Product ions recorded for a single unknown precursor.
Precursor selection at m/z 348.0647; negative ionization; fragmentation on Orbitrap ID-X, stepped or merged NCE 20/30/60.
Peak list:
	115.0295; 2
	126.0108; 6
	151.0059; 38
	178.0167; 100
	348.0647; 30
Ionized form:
[M-H]-
Which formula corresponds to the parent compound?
C18H12ClN5O
Connectivity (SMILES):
O=C(Nc1cccc2ncccc12)c1ncn(-c2ccc(Cl)cc2)n1
